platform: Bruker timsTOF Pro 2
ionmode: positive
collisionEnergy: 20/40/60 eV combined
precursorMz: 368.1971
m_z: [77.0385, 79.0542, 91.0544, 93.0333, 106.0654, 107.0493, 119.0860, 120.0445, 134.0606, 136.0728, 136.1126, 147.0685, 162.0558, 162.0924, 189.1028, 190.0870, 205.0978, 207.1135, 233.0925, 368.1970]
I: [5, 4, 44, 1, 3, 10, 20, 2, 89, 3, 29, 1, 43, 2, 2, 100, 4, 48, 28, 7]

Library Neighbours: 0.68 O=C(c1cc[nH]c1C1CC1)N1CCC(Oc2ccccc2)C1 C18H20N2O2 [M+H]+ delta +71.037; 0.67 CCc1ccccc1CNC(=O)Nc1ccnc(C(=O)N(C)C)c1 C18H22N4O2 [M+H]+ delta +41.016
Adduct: [M+H]+
Neutral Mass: 367.1896
Formula: C21H25N3O3
Precursor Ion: C21H26N3O3+
Fragments: 207.1135 C11H15N2O2+; 190.0870 C11H12NO2+; 162.0558 C9H8NO2+; 134.0606 C8H8NO+; 91.0544 C7H7+
Groups: lactam; urea; benzene ring
Smiles: c1ccc2c(c1)N(CCCNC(=O)NCC(C)c1ccccc1)C(=O)CO2
